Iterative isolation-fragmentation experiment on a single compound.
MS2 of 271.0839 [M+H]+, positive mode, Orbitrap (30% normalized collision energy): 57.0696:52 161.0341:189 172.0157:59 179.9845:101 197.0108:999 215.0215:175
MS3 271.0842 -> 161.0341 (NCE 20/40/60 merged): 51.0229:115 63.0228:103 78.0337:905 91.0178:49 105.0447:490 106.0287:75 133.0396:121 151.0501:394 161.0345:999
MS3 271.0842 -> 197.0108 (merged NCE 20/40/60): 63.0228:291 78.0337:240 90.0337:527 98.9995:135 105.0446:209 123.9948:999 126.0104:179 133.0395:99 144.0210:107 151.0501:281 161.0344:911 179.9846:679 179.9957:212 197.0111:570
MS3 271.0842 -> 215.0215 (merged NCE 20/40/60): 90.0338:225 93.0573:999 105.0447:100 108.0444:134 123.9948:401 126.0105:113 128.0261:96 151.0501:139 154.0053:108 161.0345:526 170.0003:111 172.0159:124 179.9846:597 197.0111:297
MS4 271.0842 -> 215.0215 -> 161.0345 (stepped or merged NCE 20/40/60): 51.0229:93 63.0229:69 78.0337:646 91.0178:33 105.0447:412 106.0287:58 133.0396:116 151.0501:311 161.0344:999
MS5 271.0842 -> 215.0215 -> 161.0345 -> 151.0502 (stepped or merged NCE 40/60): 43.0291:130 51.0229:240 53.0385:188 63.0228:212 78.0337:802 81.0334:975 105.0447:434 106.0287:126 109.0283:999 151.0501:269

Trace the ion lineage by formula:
C12H16ClN2O3+ -(C4H11ClO)-> C8H5N2O2+
C12H16ClN2O3+ -(C4H10O)-> C8H6ClN2O2+
C12H16ClN2O3+ -(C4H8)-> C8H8ClN2O3+ -(ClH3O)-> C8H5N2O2+
{"formula": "C12H15ClN2O3", "smiles": "c1(C(=O)O)ccc(Cl)c(NC(=O)NC(C)(C)C)c1", "name": "3-[(tert-butylcarbamoyl)amino]-4-chlorobenzoic acid"}
